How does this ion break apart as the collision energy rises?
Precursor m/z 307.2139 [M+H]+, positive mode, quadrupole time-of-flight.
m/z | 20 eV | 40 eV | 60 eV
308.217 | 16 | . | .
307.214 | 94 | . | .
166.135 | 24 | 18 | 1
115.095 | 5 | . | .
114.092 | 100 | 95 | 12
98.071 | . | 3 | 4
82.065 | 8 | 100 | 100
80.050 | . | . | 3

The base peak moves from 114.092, C6H12NO+, at the lowest energy to 82.065, C5H8N+, at the highest.
{"fragments": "166.135 C9H16N3+, 114.092 C6H12NO+, 82.065 C5H8N+", "formula": "C16H26N4O2", "smiles": "COC1CC(C(=O)Nc2cc(C3CCCC3)nn2C)N(C)C1", "name": "(2S,4S)-N-(3-cyclopentyl-1-methyl-1H-pyrazol-5-yl)-4-methoxy-1-methylpyrrolidine-2-carboxamide"}
